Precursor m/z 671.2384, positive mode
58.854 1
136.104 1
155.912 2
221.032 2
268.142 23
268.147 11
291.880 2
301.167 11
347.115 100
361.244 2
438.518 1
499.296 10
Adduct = [2M+Na]+
Formula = C16H21ClN2O3
Rdbe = 7
Smiles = COC1CNC(C(=O)NC2CCCOc3c(Cl)cccc32)C1
Name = (2R,4S)-N-(9-chloro-2,3,4,5-tetrahydro-1-benzoxepin-5-yl)-4-methoxypyrrolidine-2-carboxamide
Instrument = Bruker timsTOF Pro 2
Collision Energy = 60 eV
Ccs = 250.2
